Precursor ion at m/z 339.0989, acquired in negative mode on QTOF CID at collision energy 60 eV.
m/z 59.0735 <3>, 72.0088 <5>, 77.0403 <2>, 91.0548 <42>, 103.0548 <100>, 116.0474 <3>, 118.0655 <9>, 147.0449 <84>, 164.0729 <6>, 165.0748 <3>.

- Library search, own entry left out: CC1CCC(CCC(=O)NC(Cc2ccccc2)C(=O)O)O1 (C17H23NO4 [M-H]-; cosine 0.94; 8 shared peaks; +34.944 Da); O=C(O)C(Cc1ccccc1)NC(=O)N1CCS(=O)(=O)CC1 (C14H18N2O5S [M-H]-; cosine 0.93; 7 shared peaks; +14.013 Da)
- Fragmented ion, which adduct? [M-H]-
- Monoisotopic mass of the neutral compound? 340.1093
- Formula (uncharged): C15H20N2O5S
- Assigned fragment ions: 164.0729 C9H10NO2-, 147.0449 C9H7O2-, 118.0655 C8H8N-, 103.0548 C8H7-, 91.0548 C7H7-, 72.0088 C2H2NO2-
- Molecular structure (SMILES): CN(C(=O)NC(Cc1ccccc1)C(=O)O)C1CCS(=O)(=O)C1
- Library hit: (2R)-2-{[(1,1-dioxo-1lambda6-thiolan-3-yl)(methyl)carbamoyl]amino}-3-phenylpropanoic acid
